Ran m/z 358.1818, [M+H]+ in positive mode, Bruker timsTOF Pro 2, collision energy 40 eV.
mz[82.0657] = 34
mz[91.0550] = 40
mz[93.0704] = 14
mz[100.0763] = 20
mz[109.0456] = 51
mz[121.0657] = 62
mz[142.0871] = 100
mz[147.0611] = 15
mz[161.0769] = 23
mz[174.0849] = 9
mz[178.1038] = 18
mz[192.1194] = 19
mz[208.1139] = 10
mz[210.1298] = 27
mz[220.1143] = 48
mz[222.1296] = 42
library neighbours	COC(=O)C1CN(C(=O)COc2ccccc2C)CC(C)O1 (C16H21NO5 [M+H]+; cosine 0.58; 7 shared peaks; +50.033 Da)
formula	C21H24FNO3
diagnostic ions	109.0456 = fluorobenzyl
groups	amide, alcohol, benzene ring, pyrrolidine, aryl fluoride
smiles	Cc1cccc(OCC(=O)N2CCC(CO)(Cc3ccc(F)cc3)C2)c1
name	1-{3-[(4-fluorophenyl)methyl]-3-(hydroxymethyl)pyrrolidin-1-yl}-2-(3-methylphenoxy)ethan-1-one
